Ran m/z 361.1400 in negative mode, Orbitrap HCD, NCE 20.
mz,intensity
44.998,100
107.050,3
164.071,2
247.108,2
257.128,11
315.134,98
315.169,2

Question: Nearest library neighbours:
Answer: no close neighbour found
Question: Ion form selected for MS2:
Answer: [M+HCOO]-
Question: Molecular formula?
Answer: C17H20N2O4
Question: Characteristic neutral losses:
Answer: CH2O2 (formic acid from the adduct) to 315.134
Question: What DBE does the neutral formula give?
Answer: 9
Question: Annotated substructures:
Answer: amide, benzene ring, furan
Question: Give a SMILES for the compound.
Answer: c1ccc(C(=O)NCCCNC(=O)COc2ccccc2C)o1
Question: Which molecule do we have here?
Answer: N-(3-{[2-(2-methylphenoxy)acetyl]amino}propyl)-2-furamide
